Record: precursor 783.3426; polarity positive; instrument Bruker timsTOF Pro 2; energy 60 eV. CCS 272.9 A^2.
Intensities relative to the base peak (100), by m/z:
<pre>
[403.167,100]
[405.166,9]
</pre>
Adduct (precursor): [2M+Na]+. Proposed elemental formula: C19H28N2O4S.
